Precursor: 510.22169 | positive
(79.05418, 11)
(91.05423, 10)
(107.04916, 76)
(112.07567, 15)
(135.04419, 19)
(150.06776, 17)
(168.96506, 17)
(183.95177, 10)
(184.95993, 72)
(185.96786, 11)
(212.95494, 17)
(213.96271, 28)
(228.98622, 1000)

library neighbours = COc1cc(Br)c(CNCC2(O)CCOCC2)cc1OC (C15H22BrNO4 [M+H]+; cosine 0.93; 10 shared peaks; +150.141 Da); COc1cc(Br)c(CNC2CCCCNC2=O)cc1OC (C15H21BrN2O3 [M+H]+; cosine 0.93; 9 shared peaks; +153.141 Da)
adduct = [M]+
formula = C26H41BrNO4+
fragments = 228.98622 C9H10BrO2+; 184.95993 C7H6BrO+; 107.04916 C7H7O+
class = Lipids and lipid-like molecules > Prenol lipids > Monoterpenoids
smiles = COc1cc(Br)c(C[N+]2(CCOCCC3CCC4CC3C4(C)C)CCOCC2)cc1OC
name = Pinaverium
instrument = Orbitrap ID-X
collision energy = NCE 60
